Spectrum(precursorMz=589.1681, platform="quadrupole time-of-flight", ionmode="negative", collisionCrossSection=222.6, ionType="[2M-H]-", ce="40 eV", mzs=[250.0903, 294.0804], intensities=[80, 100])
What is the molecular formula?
C14H17NO4S
Translate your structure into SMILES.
O=C(O)C1CCN(S(=O)(=O)c2ccc3c(c2)CCC3)C1
